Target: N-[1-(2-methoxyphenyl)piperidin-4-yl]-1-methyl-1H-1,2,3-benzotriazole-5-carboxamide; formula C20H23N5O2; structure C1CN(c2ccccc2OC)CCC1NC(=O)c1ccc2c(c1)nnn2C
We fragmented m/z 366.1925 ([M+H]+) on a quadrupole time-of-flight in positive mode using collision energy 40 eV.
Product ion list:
104.050 | 20 C7H6N+; 117.022 | 6; 120.045 | 5 C7H6NO+; 121.053 | 13; 132.045 | 90 C8H6NO+; 134.061 | 8 C8H8NO+; 135.068 | 6 C6H7N4+; 136.076 | 58 C8H10NO+; 148.076 | 7 C9H10NO+; 160.051 | 83 C8H6N3O+; 162.092 | 38 C10H12NO+; 174.092 | 14 C11H12NO+; 175.099 | 9 C9H11N4+; 188.108 | 5 C12H14NO+; 190.123 | 100 C12H16NO+; 243.125 | 10 C13H15N4O+
